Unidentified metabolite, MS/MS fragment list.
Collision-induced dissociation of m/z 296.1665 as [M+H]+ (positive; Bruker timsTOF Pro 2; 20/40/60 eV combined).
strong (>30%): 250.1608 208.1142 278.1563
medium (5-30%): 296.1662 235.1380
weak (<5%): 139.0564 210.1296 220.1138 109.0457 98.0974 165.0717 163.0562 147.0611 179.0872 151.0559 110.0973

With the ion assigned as [M+H]+, the free molecule has mass 296.1665 - 1.0073 = 295.1592.
Mass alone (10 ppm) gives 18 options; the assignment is C16H22FNO3, error +2.9 ppm, RDBE 6.
Fragments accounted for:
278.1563 C16H21FNO2+, loss of water (H2O)
250.1608 C15H21FNO+, loss of CH2O2
235.1380 C14H18FNO+, loss of C2H5O2
210.1296 C12H17FNO+, loss of C4H6O2
208.1142 C12H15FNO+, loss of C4H8O2
139.0564 C8H8FO+, loss of C8H15NO2
Fragment-to-structure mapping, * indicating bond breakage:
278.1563 *C(C)(C)C(=O)N1CCC(c2cccc(OC)c2F)CC1
250.1608 *c1cccc(C2CCN(C(=O)C(*)(C)C)CC2)c1F
210.1296 *N1CCC(c2cccc(OC)c2F)CC1
208.1142 *N1CCC(c2cccc(OC)c2F)CC1
Compound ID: 1-[4-(2-fluoro-3-methoxyphenyl)piperidin-1-yl]-2-hydroxy-2-methylpropan-1-one; molecular formula C16H22FNO3; SMILES COc1cccc(C2CCN(C(=O)C(C)(C)O)CC2)c1F
